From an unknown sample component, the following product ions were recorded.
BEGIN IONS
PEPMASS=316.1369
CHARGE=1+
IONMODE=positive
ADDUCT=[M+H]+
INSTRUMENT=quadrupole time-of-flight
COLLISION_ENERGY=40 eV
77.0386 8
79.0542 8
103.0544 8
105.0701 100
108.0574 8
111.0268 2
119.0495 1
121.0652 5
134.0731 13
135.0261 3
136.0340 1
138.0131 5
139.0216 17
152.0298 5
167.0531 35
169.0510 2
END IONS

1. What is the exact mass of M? 315.1293
2. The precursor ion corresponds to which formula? C18H22NO2S+
3. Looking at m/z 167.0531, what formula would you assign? C9H11OS+
4. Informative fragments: 77.0386 = phenyl
5. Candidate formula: C18H21NO2S
6. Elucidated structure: c1cc(OC)ccc1SC(C)C(=O)NC(C)c1ccccc1
